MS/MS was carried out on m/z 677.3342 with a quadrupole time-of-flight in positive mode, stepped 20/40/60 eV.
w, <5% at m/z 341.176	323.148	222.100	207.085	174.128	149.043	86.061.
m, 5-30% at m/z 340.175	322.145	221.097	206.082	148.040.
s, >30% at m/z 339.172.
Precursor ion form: [2M+H]+
Assigned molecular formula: C20H22N2O3
Key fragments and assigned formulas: 339.172 C20H23N2O3+, 322.145 C20H20NO3+, 221.097 C16H13O+, 206.082 C11H12NO3+, 148.040 C8H6NO2+
What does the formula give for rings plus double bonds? 11
Please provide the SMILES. Cc1ccccc1C1CN(C(=O)c2ccc(C(N)=O)cc2)C(C)CO1
